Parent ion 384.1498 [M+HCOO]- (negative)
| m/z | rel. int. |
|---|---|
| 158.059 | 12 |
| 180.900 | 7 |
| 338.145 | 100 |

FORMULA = C18H21N5S
FRAGMENTS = 338.145 C18H20N5S-
NEUTRAL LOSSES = CH2O2 (formic acid from the adduct) to 338.145
GROUPS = tertiary amine; pyridine; piperidine; thiophene; pyrimidine
SMILES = c1csc(C2CCN(CCNc3ncnc4cnccc34)CC2)c1
INSTRUMENT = Orbitrap ID-X
COLLISION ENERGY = merged NCE 15/20/60
